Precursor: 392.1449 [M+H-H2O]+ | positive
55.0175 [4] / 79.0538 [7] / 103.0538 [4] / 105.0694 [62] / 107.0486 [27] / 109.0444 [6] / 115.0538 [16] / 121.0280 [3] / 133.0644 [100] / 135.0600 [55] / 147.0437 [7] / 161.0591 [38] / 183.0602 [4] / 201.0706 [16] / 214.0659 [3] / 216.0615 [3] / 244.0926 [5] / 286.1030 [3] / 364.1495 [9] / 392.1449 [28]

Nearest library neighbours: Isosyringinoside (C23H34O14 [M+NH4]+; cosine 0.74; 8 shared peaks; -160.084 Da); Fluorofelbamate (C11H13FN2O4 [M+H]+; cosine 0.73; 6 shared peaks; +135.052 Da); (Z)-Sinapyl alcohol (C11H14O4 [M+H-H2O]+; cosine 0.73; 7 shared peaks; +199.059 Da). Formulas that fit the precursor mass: C18H23N3O8 (-0.8 ppm), C24H21F2NO3 (-1.9 ppm), C10H26F2N7O4PS (+2.3 ppm), C10H29FN7O3PS2 (-3.2 ppm); 75 CHNOPSFCl formulas within 5 ppm. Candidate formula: C24H21F2NO3. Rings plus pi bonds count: 14. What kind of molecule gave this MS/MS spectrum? Lactams / Beta lactams. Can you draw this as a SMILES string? O=C1C(CCC(O)c2ccc(F)cc2)C(c2ccc(O)cc2)N1c1ccc(F)cc1. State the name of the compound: 1-(4-Fluorophenyl)-3-(3-(4-fluorophenyl)-3-hydroxypropyl)-4-(4-hydroxyphenyl)azetidin-2-one. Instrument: Orbitrap ID-X. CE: NCE 20/30/60 merged.
